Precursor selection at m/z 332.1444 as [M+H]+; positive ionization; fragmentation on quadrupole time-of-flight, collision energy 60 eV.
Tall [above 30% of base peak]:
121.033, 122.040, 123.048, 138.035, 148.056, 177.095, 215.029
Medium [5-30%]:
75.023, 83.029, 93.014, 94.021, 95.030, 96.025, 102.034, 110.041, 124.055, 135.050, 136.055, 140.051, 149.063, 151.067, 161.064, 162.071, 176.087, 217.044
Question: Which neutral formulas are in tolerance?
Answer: C14H22FN3O3S (+1.6 ppm), C11H20F3N3O5 (+4.9 ppm), C16H23ClFNO3 (+6.3 ppm), C15H23FNO4P (+6.8 ppm); 53 CHNOPSFCl formulas within 10 ppm
Question: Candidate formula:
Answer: C14H22FN3O3S
Question: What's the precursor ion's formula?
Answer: C14H23FN3O3S+
Question: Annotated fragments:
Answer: 215.029 C8H8FN2O2S+; 148.056 C9H7FN+; 122.040 C7H5FN+
Question: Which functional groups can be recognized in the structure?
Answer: alcohol, secondary amine, aniline nitrogen, sulfonamide, benzene ring, piperidine, aryl fluoride
Question: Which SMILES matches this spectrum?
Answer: CNS(=O)(=O)c1ccc(N2CCC(NCCO)CC2)c(F)c1
